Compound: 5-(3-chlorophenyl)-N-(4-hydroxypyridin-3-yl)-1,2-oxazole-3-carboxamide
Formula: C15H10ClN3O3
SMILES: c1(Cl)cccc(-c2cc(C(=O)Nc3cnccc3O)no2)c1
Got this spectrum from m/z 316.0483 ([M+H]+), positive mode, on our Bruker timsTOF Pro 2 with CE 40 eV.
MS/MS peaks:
{(82.0292, 7); (92.0374, 9) (C5H4N2+); (111.0000, 6) (C6H4Cl+); (120.0325, 23); (137.0351, 100) (C6H5N2O2+); (138.9958, 18); (150.0114, 17) (C8H5ClN+); (162.0303, 7); (178.0061, 13) (C9H5ClNO+); (206.0012, 14) (C10H5ClNO2+); (235.0748, 6) (C14H9N3O+); (298.0392, 41) (C15H9ClN3O2+)}
CCS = 177.5
